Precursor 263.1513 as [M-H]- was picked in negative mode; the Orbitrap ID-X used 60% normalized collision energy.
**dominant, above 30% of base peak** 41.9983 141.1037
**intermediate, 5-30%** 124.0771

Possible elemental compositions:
C13H20N4O2 (-0.2 ppm), C13H28OS2 (+1.6 ppm), C8H21ClN8 (+3.1 ppm), C10H21FN4O3 (-4.5 ppm), C12H24O6 (+4.9 ppm)
Formula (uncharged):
C13H20N4O2
Interpreted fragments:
141.1037 C7H13N2O-, 124.0771 C7H10NO-, 41.9983 CNO-
What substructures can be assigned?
amide, pyrazole
Best-matching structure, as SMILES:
Cn1cc(CC(=O)NC2(C(N)=O)CCCCC2)cn1
